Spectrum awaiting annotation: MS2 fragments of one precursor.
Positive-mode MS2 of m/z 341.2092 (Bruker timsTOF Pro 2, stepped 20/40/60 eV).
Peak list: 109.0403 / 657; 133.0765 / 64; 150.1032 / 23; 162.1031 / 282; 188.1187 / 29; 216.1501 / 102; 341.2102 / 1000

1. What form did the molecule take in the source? [M+H]+
2. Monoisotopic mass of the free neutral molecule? 340.2012
3. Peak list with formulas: 216.1501 C13H18N3+; 162.1031 C9H12N3+; 109.0403 C5H5N2O+
4. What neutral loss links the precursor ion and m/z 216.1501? C5H7N3O
5. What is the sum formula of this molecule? C18H24N6O
6. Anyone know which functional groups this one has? amide; aniline nitrogen; piperidine; pyrazole; pyrimidine
7. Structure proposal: Cc1cc(N2CCC(NC(=O)c3cnn(C)c3)CC2)nc(C2CC2)n1
